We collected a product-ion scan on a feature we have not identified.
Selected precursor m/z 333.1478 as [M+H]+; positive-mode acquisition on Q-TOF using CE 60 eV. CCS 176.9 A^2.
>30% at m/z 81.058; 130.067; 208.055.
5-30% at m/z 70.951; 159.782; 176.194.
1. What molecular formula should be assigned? C17H21ClN4O
2. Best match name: N-(2-chlorophenyl)-1-[(1-methyl-1H-imidazol-2-yl)methyl]piperidine-4-carboxamide
3. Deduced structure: Cn1ccnc1CN1CCC(C(=O)Nc2ccccc2Cl)CC1
